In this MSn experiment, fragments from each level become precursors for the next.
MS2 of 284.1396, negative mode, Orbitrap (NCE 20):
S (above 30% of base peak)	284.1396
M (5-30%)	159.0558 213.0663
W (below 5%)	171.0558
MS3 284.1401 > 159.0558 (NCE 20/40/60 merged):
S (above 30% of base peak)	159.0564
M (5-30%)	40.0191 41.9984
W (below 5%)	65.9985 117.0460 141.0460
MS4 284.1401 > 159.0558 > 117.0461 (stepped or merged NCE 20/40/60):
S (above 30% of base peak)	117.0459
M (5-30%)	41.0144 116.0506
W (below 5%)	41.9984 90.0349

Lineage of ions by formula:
C16H18N3O2- -(C7H11NO)-> C9H7N2O- -(C2H2O)-> C7H5N2-
{"adduct": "[M-H]-", "formula": "C16H19N3O2", "smiles": "CC1CC1NC(=O)CCCc1nc2ccccc2c(=O)[nH]1"}
